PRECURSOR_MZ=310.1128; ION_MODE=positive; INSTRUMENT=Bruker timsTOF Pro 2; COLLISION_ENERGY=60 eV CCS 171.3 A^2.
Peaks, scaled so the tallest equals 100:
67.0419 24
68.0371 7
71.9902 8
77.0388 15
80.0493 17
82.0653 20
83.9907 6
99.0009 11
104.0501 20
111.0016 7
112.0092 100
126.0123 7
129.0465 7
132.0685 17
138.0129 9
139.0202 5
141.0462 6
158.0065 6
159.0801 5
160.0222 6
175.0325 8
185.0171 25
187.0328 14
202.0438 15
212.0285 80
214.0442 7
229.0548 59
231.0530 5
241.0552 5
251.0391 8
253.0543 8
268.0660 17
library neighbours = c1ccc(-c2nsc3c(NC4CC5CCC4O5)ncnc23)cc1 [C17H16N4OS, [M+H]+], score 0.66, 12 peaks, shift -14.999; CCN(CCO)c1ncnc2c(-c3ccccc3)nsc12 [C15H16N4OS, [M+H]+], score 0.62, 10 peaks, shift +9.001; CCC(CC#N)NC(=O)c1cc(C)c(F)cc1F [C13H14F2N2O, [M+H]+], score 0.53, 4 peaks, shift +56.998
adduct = [M+H]+
neutral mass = 309.1048
candidate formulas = C11H19NO9 (-1.5 ppm), C16H15N5S (+2.3 ppm), C15H19NO4S (+6.6 ppm), C12H21ClFN3OS (-7.3 ppm); 40 CHNOPSFCl formulas within 10 ppm
formula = C16H15N5S
precursor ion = C16H16N5S+
groups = primary amine, benzene ring, piperidine, pyrrolidine, pyrimidine
name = rac-(1R,5S)-3-{3-phenyl-[1,2]thiazolo[4,5-d]pyrimidin-7-yl}-3-azabicyclo[3.1.0]hexan-1-amine
smiles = NC12CC1CN(c1ncnc3c(-c4ccccc4)nsc13)C2
